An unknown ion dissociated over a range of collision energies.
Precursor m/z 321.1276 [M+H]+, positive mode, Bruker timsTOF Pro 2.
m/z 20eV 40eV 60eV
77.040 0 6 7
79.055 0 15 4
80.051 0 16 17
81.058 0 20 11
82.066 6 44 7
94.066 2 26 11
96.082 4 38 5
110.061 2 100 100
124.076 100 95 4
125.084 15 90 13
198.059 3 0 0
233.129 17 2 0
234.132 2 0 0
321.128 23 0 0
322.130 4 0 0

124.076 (C7H10NO+) rules the low-energy spectrum, and 110.061 (C6H8NO+) rules the high-energy one.
{"formula": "C16H20N2O3S", "smiles": "CSCC(=O)Nc1ccc(OCc2ncc(C(C)C)o2)cc1"}
